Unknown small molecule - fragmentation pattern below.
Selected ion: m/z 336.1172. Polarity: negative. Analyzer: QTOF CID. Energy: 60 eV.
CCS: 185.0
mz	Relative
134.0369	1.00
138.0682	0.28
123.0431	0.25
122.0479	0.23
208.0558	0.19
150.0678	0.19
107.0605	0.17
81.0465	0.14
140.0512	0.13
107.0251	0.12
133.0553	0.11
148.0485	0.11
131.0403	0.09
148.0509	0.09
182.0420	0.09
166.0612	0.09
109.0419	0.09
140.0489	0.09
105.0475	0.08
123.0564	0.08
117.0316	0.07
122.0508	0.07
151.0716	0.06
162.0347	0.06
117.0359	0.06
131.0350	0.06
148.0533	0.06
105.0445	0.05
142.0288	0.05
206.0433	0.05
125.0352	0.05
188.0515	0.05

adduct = [M-H]-
neutral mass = 337.1238
fragments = 150.0678 C7H8N3O-, 122.0479 C6H6N2O-, 107.0251 C5H3N2O-
formula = C16H17F2N3O3
rdbe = 9
groups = benzene ring, morpholine, pyrimidine
smiles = Cc1nc(O)cc(N2CCOC(c3ccc(OC(F)F)cc3)C2)n1
